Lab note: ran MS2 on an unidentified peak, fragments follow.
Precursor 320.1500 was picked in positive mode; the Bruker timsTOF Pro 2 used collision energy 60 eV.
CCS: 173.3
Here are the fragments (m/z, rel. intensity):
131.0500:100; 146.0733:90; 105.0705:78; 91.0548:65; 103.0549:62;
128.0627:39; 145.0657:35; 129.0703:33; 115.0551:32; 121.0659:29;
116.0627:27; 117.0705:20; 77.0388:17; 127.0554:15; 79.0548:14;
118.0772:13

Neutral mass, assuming [M+H]+: 320.1500 - 1.0073 = 319.1427 Da.
Formula: C17H21NO5, +2.4 ppm, RDBE 8 (one of 32 candidates at 10 ppm).
So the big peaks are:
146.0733 C10H10O+, loss of C7H12NO4
145.0657 C10H9O+, loss of C7H13NO4
131.0500 C9H7O+, loss of C8H15NO4
128.0627 C10H8+, loss of C7H14NO5
105.0705 C8H9+, loss of C9H13NO5
103.0549 C8H7+, loss of C9H15NO5
91.0548 C7H7+, loss of C10H15NO5
Taken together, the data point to COc1cc(C2(C(=O)N3CCOC(C(=O)O)C3)CC2)ccc1C (C17H21NO5).
